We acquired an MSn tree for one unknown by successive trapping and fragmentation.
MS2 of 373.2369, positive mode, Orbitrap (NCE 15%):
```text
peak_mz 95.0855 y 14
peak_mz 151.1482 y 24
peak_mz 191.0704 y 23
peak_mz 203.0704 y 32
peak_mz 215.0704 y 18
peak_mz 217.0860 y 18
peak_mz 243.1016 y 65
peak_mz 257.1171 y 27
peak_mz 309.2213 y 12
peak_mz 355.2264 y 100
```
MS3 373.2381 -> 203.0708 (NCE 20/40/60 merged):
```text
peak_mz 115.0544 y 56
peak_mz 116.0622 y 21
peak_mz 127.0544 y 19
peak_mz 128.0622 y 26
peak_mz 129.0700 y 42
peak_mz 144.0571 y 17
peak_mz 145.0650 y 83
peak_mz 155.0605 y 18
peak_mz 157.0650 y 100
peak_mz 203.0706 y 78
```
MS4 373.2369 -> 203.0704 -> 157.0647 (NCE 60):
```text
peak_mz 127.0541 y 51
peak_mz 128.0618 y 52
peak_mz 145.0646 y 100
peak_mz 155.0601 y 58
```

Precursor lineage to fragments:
C23H33O4+ -(C11H22O)-> C12H11O3+ -(CH2O2)-> C11H9O+
{"adduct": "[M+H-H2O]+", "formula": "C23H34O5", "class": "Benzene and substituted derivatives / Phenoxyacetic acid derivatives", "smiles": "C(CC)CCC(O)CCC1C(O)CC2Cc3c(cccc3OCC(=O)O)CC21", "name": "Treprostinil"}
